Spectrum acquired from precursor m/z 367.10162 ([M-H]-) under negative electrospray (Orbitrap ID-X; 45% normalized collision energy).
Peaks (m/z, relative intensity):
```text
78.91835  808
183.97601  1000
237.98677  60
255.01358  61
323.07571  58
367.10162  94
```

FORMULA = C17H25BrN2O2
PRECURSOR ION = C17H24BrN2O2-
FRAGMENTS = 323.07571 C15H20BrN2O-, 255.01358 C10H12BrN2O-, 237.98677 C10H9BrNO-, 183.97601 C7H7BrN-, 78.91835 Br-
DIAGNOSTIC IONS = 78.91835 = bromide
RDBE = 6
GROUPS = amide, alcohol, tertiary amine, benzene ring, piperidine, aryl bromide
SMILES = Cc1cc(NC(=O)C(C)N2CCCC(C(C)O)C2)ccc1Br
